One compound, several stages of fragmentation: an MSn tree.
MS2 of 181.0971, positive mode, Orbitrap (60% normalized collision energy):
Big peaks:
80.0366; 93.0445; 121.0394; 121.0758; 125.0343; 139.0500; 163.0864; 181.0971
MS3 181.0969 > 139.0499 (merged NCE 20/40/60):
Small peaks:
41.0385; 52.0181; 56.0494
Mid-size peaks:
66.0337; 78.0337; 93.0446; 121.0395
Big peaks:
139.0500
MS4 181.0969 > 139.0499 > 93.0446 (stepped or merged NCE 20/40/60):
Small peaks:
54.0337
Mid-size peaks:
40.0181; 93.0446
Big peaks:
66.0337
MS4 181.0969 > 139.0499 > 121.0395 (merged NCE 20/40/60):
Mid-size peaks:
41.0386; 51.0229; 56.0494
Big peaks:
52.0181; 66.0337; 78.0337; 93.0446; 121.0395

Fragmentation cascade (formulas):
C9H13N2O2+ -(C3H6)-> C6H7N2O2+ -(CH2O2)-> C5H5N2+
C9H13N2O2+ -(C3H6)-> C6H7N2O2+ -(H2O)-> C6H5N2O+
{"adduct": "[M+H]+", "formula": "C9H12N2O2", "smiles": "CC1CCCc2nc(C(=O)O)cn21", "name": "5-Methyl-5H,6H,7H,8H-imidazo[1,2-a]pyridine-2-carboxylic acid"}
